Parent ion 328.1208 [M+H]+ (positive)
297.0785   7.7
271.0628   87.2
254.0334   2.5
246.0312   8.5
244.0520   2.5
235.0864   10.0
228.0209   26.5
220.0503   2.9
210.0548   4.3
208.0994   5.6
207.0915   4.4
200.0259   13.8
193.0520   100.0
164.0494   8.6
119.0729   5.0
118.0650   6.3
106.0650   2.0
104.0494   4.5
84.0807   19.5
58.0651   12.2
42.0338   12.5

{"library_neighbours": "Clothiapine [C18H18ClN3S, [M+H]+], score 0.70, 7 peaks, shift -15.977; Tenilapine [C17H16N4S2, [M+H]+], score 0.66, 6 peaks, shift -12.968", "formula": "C18H18ClN3O", "fragments": "271.0628 C15H12ClN2O+; 235.0864 C15H11N2O+; 228.0209 C13H7ClNO+; 200.0259 C12H7ClN+; 193.0520 C10H10ClN2+; 84.0807 C5H10N+; 58.0651 C3H8N+; 42.0338 C2H4N+", "smiles": "CN1CCN(C2=Nc3ccccc3Oc3ccc(Cl)cc32)CC1", "name": "loxapine", "instrument": "Orbitrap ID-X", "collision_energy": "60% (normalized)"}
